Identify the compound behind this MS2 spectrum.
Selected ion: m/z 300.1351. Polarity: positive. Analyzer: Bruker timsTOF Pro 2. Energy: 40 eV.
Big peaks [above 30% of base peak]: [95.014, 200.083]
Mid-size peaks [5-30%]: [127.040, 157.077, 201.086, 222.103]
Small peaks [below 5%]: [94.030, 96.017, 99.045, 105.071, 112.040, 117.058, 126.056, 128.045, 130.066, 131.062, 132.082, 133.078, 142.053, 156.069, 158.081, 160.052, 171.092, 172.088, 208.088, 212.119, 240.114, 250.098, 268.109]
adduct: [M+H]+
formula: C16H17N3O3
smiles: COC(=O)C1(C(=O)Nc2cc(C)n(-c3ccccc3)n2)CC1
